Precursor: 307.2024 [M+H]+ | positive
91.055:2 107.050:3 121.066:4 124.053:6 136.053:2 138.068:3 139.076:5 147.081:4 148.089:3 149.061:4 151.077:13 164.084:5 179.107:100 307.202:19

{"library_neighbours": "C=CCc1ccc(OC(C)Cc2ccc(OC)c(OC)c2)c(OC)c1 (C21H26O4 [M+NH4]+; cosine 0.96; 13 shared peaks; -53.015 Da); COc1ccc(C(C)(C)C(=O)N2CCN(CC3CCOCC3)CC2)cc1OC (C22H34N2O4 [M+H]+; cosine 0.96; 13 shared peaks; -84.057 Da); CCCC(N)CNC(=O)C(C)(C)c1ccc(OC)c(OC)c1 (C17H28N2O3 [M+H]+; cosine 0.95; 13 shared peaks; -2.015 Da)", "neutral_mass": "306.1943", "formula": "C17H26N2O3", "precursor_ion": "C17H27N2O3+", "fragments": "179.107 C11H15O2+; 164.084 C10H12O2+; 147.081 C10H11O+; 139.076 C8H11O2+; 124.053 C7H8O2+", "groups": "amide, methoxy, secondary amine, benzene ring", "smiles": "COc1ccc(C(C)(C)C(=O)N2CCCNCC2)cc1OC", "instrument": "Bruker timsTOF Pro 2", "collision_energy": "stepped 20/40/60 eV", "ccs": "171.5"}
